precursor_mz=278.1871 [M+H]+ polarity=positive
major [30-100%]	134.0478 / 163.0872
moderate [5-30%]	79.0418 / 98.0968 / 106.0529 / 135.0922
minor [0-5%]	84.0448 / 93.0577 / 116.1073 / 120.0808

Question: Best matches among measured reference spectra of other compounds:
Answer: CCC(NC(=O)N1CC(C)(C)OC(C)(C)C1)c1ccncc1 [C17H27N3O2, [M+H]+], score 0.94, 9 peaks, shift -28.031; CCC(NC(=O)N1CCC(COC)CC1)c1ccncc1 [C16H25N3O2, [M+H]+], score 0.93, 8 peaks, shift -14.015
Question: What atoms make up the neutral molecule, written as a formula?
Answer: C15H23N3O2
Question: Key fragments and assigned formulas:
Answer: 163.0872 C9H11N2O+, 135.0922 C8H11N2+, 134.0478 C7H6N2O+, 120.0808 C8H10N+, 106.0529 C6H6N2+, 98.0968 C6H12N+, 79.0418 C5H5N+
Question: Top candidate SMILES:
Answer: C1(C)CN(C(=O)NC(CC)c2ccncc2)CC(C)O1
Question: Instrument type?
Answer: Bruker timsTOF Pro 2
Question: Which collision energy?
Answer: 40 eV
Question: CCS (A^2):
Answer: 175.4
